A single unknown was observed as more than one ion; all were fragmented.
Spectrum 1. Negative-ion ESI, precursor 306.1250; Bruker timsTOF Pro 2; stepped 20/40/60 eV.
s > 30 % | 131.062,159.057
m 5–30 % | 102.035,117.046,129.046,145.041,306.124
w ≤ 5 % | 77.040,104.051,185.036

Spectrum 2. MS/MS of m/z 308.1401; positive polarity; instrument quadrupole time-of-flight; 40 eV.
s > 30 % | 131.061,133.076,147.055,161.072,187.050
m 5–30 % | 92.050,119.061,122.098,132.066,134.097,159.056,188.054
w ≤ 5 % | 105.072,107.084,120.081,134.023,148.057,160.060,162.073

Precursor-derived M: 307.1323 from 306.1250 as [M-H]-; 307.1328 from 308.1401 as [M+H]+.
- Formula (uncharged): C18H17N3O2
- Fragment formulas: from the [M-H]- precursor, 159.057 C9H7N2O-; 145.041 C8H5N2O-; 131.062 C8H7N2-; 129.046 C8H5N2-; 117.046 C7H5N2-
- Annotation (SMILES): Cc1cc(C)cc(NC(=O)Cn2c(=O)cnc3ccccc32)c1
